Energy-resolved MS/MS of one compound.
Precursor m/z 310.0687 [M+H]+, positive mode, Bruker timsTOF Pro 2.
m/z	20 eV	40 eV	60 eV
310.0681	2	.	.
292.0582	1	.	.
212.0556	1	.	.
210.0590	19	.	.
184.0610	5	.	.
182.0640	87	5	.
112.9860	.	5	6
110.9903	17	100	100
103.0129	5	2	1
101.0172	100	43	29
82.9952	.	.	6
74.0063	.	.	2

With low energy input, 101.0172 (C3H5N2S+) is the prominent product ion; with high energy input, 110.9903 (C5H3OS+) is.
- MS2 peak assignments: 210.0590 C10H12NO2S+, 182.0640 C9H12NOS+, 110.9903 C5H3OS+, 101.0172 C3H5N2S+
- Based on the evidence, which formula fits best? C13H15N3O2S2
- Structural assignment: CC(C)C(NC(=O)c1cccs1)C(=O)Nc1nccs1
